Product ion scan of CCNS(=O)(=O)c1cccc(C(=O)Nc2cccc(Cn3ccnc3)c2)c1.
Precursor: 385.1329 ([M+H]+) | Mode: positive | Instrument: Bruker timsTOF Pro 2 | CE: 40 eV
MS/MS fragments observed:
strong (>30%): 170.0609 184.0763 195.0684 210.0921 [C14H12NO+]
medium (5-30%): 132.0453 [C8H6NO+] 165.0705 182.0611 182.0971 [C13H12N+] 190.0652 [C14H8N+] 192.0815 [C14H10N+] 208.0756 [C14H10NO+] 209.0833
